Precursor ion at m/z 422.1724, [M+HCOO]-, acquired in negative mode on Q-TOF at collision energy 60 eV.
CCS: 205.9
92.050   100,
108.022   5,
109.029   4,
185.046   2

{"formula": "C22H23N3O3", "fragments": "109.029 C6H5O2-; 92.050 C6H6N-", "groups": "urea, benzene ring, pyridine", "smiles": "CCCOc1ccccc1Oc1ncccc1CNC(=O)Nc1ccccc1"}
